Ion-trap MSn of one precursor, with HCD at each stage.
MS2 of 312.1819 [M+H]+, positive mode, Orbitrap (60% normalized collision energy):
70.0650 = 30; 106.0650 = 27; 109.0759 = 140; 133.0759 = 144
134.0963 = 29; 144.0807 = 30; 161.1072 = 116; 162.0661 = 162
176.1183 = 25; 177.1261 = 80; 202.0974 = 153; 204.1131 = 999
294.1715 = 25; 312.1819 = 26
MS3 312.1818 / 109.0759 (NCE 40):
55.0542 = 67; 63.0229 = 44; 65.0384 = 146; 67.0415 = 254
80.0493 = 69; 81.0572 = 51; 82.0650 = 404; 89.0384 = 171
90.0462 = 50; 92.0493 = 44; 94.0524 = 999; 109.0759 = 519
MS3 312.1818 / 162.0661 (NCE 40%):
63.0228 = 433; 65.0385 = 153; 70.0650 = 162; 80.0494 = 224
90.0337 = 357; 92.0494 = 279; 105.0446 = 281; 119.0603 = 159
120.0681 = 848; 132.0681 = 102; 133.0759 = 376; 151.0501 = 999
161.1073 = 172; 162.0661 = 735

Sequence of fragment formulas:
C17H22N5O+, minus C11H13N3O gives C6H9N2+
C17H22N5O+, minus C9H14N2 gives C8H8N3O+
formula: C17H21N5O
smiles: CCc1cc(C(=O)NCc2ccnc(N3CCCC3)c2)ncn1
